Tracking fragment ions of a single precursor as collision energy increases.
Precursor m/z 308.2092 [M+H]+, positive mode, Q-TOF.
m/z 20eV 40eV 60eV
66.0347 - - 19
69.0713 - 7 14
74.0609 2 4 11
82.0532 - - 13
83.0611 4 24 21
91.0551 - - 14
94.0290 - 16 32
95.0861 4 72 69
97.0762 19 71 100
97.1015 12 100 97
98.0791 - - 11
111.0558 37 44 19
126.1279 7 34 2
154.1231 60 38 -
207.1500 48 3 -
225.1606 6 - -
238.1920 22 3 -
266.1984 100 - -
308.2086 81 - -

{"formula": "C15H25N5O2", "name": "N-methyl-N-[(1-{[(4-methylcyclohexyl)carbamoyl]methyl}-1H-1,2,3-triazol-4-yl)methyl]acetamide", "smiles": "CC(=O)N(C)Cc1cn(CC(=O)NC2CCC(C)CC2)nn1"}
